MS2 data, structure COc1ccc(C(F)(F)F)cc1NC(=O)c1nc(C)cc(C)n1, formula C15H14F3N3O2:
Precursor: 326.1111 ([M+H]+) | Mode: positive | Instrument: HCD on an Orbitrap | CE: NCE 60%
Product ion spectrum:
+++ (> 30 %): m/z 125.0705
++ (5–30 %): m/z 66.0335 / 67.0287 / 107.0600
+ (≤ 5 %): m/z 42.0337 / 80.0491 / 82.0647 / 308.1010
